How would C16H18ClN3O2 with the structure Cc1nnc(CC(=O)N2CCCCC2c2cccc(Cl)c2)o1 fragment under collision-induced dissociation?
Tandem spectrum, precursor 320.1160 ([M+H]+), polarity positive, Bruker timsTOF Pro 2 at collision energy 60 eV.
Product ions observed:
over 30%: [125.0162, 115.0554, 116.0630, 129.0708]
5 to 30%: [128.0628, 89.0396, 151.0321, 83.0251, 90.0468, 99.0564, 99.0009]
up to 5%: [127.0554, 142.0793, 143.0859, 141.0713, 144.0945]
CCS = 176.3
